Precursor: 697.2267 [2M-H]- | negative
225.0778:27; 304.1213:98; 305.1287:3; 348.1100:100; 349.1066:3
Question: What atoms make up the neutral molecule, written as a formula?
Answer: C18H15N5O3
Question: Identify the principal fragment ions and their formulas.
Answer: 348.1100 C18H14N5O3-, 304.1213 C17H14N5O-, 225.0778 C12H9N4O-
Question: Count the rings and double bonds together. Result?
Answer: 14
Question: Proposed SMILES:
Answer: O=C(Nc1cccc(-c2nc(C3CC3)n[nH]2)c1)c1ccnc(C(=O)O)c1
Question: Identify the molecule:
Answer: 4-{[3-(3-cyclopropyl-1H-1,2,4-triazol-5-yl)phenyl]carbamoyl}pyridine-2-carboxylic acid
Question: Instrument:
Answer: Bruker timsTOF Pro 2
Question: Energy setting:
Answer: 20/40/60 eV combined
Question: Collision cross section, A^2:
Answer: 269.0
